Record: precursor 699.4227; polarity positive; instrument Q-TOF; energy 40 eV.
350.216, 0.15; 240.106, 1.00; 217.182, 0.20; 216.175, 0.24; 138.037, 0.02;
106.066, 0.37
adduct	[2M+H]+
neutral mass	349.2076
formula	C20H31NO2S
rdbe	6
groups	aniline nitrogen; benzene ring; long alkyl chain
smiles	O=S(Cc1cccc(NC2CCCCCCC2)c1)C1CCOCC1
